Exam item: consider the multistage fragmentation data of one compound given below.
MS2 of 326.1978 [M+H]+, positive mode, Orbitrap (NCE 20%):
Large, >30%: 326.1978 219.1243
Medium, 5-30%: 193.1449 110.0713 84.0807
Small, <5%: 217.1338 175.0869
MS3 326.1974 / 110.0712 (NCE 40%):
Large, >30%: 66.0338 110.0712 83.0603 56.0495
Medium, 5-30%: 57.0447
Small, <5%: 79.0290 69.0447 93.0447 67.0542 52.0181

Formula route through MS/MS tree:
C18H24N5O+, minus C13H16N2O gives C5H8N3+
1. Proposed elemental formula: C18H23N5O
2. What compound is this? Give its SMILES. Cc1ccccc1NC(=O)N1CCC(N(C)c2ccncn2)CC1
